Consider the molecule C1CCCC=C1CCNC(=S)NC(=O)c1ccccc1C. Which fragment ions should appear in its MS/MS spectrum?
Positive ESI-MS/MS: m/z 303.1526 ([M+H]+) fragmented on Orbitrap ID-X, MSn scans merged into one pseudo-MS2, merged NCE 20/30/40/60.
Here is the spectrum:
strong (>30%): 91.0541 119.0490 65.0385 303.1526 195.0588
medium (5-30%): 136.0756 67.0540 109.1011 93.0697 109.0646 44.0131
weak (<5%): 63.0229 77.0385 41.0386 107.0490 207.0589 165.0068 95.0491 225.0103
